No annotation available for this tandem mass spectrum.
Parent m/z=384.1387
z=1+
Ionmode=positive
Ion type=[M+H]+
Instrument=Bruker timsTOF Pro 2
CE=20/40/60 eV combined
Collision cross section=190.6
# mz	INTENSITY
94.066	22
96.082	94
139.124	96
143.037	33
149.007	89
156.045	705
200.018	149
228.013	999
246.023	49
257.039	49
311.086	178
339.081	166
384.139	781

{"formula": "C20H21N3O3S", "smiles": "C1CN(C(=O)c2csc(-c3cc4ccccc4o3)n2)CCC1C(=O)NCC"}
